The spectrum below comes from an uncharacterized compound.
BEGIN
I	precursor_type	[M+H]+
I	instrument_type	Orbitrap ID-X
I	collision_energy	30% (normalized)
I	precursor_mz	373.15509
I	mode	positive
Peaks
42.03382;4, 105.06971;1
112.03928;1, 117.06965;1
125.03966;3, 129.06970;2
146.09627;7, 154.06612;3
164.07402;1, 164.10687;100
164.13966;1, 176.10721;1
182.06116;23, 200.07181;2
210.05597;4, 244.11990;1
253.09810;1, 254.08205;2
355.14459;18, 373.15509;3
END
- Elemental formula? C20H21FN2O4
- Canonical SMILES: O=C(COc1ccc(F)cc1)NCC(=O)N1CCOC(c2ccccc2)C1
